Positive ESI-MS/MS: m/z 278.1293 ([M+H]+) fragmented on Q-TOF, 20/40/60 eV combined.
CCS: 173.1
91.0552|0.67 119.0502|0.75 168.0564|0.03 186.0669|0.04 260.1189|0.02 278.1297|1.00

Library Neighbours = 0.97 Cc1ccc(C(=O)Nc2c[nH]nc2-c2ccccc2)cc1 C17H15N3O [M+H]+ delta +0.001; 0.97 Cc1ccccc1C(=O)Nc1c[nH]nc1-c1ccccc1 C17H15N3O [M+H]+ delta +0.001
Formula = C17H15N3O
Smiles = Cc1cccc(C(=O)Nc2c[nH]nc2-c2ccccc2)c1
